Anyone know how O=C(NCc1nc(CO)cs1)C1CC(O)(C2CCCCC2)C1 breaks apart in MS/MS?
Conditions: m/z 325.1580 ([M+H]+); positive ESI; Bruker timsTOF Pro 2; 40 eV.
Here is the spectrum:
above 30% of base peak at m/z 79.0547 / 93.0704 / 98.0064 / 107.0860 / 128.0168 / 135.1172.
5-30% at m/z 67.0550 / 77.0390 / 81.0705 / 91.0547 / 95.0496 / 105.0703 / 112.0220 / 117.0704 / 121.0648 / 127.0330 / 133.1019 / 145.0432 / 145.1017 / 163.1125.
